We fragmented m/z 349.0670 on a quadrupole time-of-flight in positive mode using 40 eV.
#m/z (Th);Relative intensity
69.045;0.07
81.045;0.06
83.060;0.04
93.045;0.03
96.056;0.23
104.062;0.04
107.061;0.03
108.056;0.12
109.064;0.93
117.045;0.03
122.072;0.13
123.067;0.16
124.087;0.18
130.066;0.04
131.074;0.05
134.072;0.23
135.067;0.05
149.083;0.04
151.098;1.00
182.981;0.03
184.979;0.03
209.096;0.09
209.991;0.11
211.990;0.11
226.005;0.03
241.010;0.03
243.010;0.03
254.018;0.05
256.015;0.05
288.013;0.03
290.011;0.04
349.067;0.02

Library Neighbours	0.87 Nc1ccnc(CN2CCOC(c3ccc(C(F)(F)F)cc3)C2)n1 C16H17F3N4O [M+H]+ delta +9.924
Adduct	[M+H]+
Formula	C15H17BrN4O
Fragments	209.991 C9H9BrN+; 151.098 C7H11N4+; 134.072 C7H8N3+; 124.087 C6H10N3+; 123.067 C5H7N4+; 122.072 C6H8N3+; 108.056 C5H6N3+; 96.056 C4H6N3+
Groups	tertiary amine; benzene ring; morpholine; pyrimidine; aryl bromide
Smiles	Nc1ccnc(CN2CCOC(c3cccc(Br)c3)C2)n1
Name	2-{[2-(3-bromophenyl)morpholin-4-yl]methyl}pyrimidin-4-amine
